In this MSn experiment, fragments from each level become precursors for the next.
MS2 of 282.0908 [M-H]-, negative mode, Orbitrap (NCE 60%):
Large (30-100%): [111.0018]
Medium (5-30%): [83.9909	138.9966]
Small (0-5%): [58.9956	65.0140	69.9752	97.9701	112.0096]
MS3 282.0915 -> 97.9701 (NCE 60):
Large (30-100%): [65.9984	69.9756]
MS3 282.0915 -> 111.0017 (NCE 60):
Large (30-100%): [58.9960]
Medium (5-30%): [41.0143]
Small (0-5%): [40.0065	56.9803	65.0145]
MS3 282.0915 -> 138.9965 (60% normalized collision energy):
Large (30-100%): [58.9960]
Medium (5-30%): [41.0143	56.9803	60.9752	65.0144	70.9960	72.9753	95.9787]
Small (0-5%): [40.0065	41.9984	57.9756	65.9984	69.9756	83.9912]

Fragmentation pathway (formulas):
C12H16N3O3S- -(C8H13NO3)-> C4H3N2S-
C12H16N3O3S- -(C7H13NO2)-> C5H3N2OS-
formula	C12H17N3O3S
smiles	CCOC(=O)c1sc(NC(=O)NCC2CC2)nc1C
